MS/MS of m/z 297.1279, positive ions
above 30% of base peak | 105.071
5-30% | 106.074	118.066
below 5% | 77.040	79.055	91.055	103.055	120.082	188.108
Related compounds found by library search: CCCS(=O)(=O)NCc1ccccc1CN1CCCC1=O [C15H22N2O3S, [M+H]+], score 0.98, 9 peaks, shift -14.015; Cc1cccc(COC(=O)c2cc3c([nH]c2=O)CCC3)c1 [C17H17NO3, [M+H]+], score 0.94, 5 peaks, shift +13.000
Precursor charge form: [M+H]+
Neutral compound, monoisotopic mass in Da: 296.1195
Which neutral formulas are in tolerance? C11H21FN2O4S (+0.1 ppm), C14H20N2O3S (+3.9 ppm), C9H21ClN6OS (+6.8 ppm); 35 CHNOPSFCl formulas within 10 ppm
Best-fit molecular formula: C14H20N2O3S
Are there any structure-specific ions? 77.040 = phenyl
Report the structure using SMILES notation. CCS(=O)(=O)NCc1ccccc1CN1CCCC1=O
Which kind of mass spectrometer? Bruker timsTOF Pro 2
Energy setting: 40 eV
Collision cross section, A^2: 161.6
